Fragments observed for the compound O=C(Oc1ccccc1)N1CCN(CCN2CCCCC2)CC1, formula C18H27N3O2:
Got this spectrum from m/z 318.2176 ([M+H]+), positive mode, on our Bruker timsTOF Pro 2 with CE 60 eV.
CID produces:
# STRONG (30-100%)
77.039, 112.112
# MEDIUM (5-30%)
69.070, 70.029, 70.065, 83.060, 84.081, 96.068, 111.092, 139.087, 190.087
# WEAK (0-5%)
68.049, 82.065, 83.073, 91.055, 93.070, 97.076, 103.055, 110.097, 121.064
CCS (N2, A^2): 168.2
